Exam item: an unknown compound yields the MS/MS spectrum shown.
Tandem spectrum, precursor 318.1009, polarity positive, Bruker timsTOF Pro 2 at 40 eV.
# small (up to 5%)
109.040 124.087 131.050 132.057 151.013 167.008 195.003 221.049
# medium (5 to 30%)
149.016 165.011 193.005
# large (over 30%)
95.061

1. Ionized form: [M+H]+
2. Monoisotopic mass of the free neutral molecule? 317.0931
3. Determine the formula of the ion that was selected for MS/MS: C16H17ClN3O2+
4. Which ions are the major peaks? 193.005 C10H6ClO2+; 165.011 C9H6ClO+; 149.016 C9H6Cl+; 95.061 C5H7N2+
5. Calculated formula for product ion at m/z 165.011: C9H6ClO+
6. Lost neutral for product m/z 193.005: C6H11N3
7. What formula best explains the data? C16H16ClN3O2
8. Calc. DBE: 10
9. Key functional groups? amide, benzene ring, pyrazole, aryl chloride
10. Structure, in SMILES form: CN(Cc1cnn(C)c1)C(=O)C1=Cc2cc(Cl)ccc2OC1
11. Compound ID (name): 6-chloro-N-methyl-N-[(1-methyl-1H-pyrazol-4-yl)methyl]-2H-chromene-3-carboxamide
